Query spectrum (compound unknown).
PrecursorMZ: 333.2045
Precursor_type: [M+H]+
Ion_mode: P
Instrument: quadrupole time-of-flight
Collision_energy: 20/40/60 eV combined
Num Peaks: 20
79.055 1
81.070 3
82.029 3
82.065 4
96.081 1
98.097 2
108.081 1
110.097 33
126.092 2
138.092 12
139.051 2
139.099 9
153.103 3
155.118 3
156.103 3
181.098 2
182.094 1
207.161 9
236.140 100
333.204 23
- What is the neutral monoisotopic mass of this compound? 332.1961
- Give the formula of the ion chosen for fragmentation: C16H25N6O2+
- Annotate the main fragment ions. 236.140 C12H18N3O2+, 138.092 C8H12NO+, 110.097 C7H12N+
- Write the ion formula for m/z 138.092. C8H12NO+
- Determine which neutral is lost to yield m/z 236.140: C4H7N3
- MolecularFormula: C16H24N6O2
- Calculate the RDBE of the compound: 8
- Substructures: amide; tertiary amine; piperidine
- Which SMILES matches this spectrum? Cc1cc(NC(=O)CN2CCCCC2Cn2nc(C)nc2C)on1
